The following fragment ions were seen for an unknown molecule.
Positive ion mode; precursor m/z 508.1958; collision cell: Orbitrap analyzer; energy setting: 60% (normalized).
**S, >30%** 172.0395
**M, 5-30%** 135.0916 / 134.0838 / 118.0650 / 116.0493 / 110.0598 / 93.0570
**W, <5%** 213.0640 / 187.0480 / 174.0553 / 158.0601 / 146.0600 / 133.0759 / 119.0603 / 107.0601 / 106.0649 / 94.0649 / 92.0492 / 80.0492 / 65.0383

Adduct [M+H]+ -> M = 508.1958 - 1.0073 = 507.1885 Da
Elemental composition C27H24F3N5O2 (+0.6 ppm, RDBE 17), picked from 154 formulas within 5 ppm.
How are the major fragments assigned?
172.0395 C10H6NO2+, loss of C17H19F3N4
135.0916 C8H11N2+, loss of C19H14F3N3O2
133.0759 C8H9N2+, loss of C19H16F3N3O2
118.0650 C8H8N+, loss of C19H17F3N4O2
116.0493 C8H6N+, loss of C19H19F3N4O2
106.0649 C7H8N+, loss of C20H17F3N4O2
92.0492 C6H6N+, loss of C21H19F3N4O2
Portions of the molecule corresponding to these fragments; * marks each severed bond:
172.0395 *C(=O)c1ccc(-c2ccncc2)o1
92.0492 *Cc1ccccn1
Compound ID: SPHINX31; molecular formula C27H24F3N5O2; SMILES O=C(Nc1cc(C(F)(F)F)ccc1N1CCN(Cc2ccccn2)CC1)c1ccc(-c2ccncc2)o1
Class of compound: Benzene and substituted derivatives / Anilides
